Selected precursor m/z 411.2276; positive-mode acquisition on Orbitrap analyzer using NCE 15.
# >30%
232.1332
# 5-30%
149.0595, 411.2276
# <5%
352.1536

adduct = [M+H]+
formula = C24H30N2O4
fragments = 232.1332 C14H18NO2+; 149.0595 C9H9O2+
smiles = COc1ccc(C(=O)N2CCCC2COc2ccc(C(=O)NC(C)C)cc2)c(C)c1
name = 4-{[1-(4-METHOXY-2-METHYLBENZOYL)PYRROLIDIN-2-YL]METHOXY}-N-(PROPAN-2-YL)BENZAMIDE
